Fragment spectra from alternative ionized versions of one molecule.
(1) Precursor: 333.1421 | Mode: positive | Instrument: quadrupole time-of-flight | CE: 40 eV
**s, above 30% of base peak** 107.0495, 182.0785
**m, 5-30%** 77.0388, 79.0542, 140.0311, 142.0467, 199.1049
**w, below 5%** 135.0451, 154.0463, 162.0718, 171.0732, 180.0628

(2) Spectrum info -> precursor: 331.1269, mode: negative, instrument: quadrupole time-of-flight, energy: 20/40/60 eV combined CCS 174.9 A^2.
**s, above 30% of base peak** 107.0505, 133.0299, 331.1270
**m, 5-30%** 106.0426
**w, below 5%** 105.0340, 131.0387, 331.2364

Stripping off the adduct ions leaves 332.1348 from 333.1421 as [M+H]+, 332.1342 from 331.1269 as [M-H]-.
State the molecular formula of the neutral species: C18H18F2N2O2. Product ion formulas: from the [M-H]- precursor, 133.0299 C8H5O2-; 107.0505 C7H7O-; 106.0426 C7H6O-. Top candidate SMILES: O=C(Cc1ccccc1O)NC1CCN(c2ccc(F)cc2F)C1.
